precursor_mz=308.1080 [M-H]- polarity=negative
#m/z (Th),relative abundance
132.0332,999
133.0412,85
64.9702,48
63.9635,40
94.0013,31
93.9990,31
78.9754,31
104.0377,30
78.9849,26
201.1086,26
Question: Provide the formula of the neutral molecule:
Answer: C14H19N3O3S
Question: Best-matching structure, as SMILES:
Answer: CS(=O)(=O)NCC1CCCN(c2nc3ccccc3o2)C1
Question: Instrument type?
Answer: Bruker timsTOF Pro 2
Question: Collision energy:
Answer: 60 eV
Question: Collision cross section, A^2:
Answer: 180.4
